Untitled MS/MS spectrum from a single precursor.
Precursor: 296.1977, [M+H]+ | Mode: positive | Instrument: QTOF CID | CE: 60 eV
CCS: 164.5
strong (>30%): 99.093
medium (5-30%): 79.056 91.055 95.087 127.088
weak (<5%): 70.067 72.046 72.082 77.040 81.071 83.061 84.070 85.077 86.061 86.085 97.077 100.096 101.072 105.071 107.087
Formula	C15H25N3O3
Smiles	CN1CCN(CC(=O)NCC23CCCC2OCC3)CC1=O
